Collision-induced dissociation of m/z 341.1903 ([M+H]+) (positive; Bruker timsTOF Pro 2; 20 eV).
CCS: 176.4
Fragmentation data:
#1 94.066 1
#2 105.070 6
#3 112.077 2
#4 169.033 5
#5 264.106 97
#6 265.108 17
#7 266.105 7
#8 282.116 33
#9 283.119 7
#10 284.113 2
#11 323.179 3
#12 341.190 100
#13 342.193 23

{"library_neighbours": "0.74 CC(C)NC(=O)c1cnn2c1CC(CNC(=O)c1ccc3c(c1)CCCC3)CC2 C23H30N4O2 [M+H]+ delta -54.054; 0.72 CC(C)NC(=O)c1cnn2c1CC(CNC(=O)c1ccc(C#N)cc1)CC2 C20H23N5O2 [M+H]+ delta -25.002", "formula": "C17H28N2O3S", "fragments": "323.179 C17H27N2O2S+, 282.116 C14H20NO3S+, 264.106 C14H18NO2S+, 169.033 C8H9O2S+, 105.070 C8H9+", "groups": "alcohol, secondary amine, sulfonamide, benzene ring, piperidine", "smiles": "CCc1ccccc1S(=O)(=O)N1CCC(CO)(NC(C)C)CC1"}
